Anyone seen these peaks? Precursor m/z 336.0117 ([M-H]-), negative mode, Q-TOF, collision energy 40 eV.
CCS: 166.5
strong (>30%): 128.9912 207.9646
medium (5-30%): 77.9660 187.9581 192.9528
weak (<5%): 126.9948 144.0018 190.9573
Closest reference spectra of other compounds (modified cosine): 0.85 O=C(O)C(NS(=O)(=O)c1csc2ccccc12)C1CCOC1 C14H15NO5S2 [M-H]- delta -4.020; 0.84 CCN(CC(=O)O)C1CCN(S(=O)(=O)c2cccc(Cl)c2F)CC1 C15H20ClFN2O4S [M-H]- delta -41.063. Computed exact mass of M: 337.0187. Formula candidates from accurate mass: C9H7F3N5O4P (+0.6 ppm), C12H13ClFNO5S (+0.8 ppm), C18H8FNO3S (-5.7 ppm), C15H9F2NO4S (-9.1 ppm); 102 CHNOPSFCl formulas within 10 ppm. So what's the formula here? C12H13ClFNO5S. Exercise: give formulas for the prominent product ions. 207.9646 C6H4ClFNO2S-; 187.9581 C6H3ClNO2S-; 128.9912 C6H3ClF-. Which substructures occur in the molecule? carboxylic acid; sulfonamide; benzene ring; aryl fluoride; aryl chloride. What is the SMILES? O=C(O)C(NS(=O)(=O)c1cccc(Cl)c1F)C1CCOC1.
